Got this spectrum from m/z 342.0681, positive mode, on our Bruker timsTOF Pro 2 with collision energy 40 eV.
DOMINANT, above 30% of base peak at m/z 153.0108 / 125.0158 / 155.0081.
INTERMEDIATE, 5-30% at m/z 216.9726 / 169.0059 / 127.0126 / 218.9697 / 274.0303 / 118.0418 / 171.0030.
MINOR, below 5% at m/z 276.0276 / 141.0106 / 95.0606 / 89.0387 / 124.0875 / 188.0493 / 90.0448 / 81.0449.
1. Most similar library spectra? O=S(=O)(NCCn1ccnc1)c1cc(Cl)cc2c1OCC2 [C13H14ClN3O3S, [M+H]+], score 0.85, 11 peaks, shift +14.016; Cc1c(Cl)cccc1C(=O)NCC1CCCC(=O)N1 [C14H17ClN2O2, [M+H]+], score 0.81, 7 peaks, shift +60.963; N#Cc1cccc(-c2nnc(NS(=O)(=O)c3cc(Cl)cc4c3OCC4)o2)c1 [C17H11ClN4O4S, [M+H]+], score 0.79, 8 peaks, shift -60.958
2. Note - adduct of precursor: [M+H]+
3. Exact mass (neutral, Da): 341.0601
4. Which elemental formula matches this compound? C14H16ClN3O3S
5. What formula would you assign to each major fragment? 274.0303 C11H13ClNO3S+, 216.9726 C8H6ClO3S+, 169.0059 C6H5N2O2S+, 153.0108 C8H6ClO+, 141.0106 C7H6ClO+, 125.0158 C7H6Cl+
6. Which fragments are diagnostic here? 125.0158 = chlorobenzyl
7. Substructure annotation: sulfonamide, benzene ring, pyrazole, aryl chloride
8. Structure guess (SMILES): CN(CCn1cccn1)S(=O)(=O)c1cc(Cl)cc2c1OCC2
